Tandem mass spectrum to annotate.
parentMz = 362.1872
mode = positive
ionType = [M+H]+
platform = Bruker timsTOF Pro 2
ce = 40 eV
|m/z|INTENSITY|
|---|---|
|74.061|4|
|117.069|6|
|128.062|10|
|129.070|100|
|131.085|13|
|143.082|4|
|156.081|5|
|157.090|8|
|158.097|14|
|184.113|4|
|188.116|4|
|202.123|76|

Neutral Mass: 361.1790
Precursor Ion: C22H24N3O2+
Fragments: 202.123 C13H16NO+, 158.097 C11H12N+, 157.090 C11H11N+, 156.081 C11H10N+, 131.085 C10H11+, 129.070 C10H9+, 128.062 C10H8+, 117.069 C9H9+
Formula: C22H23N3O2
Rdbe: 13
Groups: tertiary amine; benzene ring; morpholine
Smiles: Cc1ccccc1-c1noc(CN2CCOC3(CCc4ccccc43)C2)n1
Name: 4'-{[3-(2-methylphenyl)-1,2,4-oxadiazol-5-yl]methyl}-2,3-dihydrospiro[indene-1,2'-morpholine]
